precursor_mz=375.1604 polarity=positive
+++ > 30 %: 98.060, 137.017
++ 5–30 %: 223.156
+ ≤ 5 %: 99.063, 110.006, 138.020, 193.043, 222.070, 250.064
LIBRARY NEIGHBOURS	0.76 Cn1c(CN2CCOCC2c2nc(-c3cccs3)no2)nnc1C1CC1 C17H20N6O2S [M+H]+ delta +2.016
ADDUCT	[M+H]+
FORMULA	C17H22N6O2S
FRAGMENTS	223.156 C11H19N4O+; 222.070 C10H12N3OS+; 193.043 C9H9N2OS+; 137.017 C6H5N2S+; 98.060 C5H8NO+
RDBE	10
GROUPS	tertiary amine; morpholine; thiophene
SMILES	CC(C)Cn1ncnc1CN1CCOCC1c1nc(-c2cccs2)no1
INSTRUMENT	Bruker timsTOF Pro 2
COLLISION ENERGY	40 eV
CCS	187.4
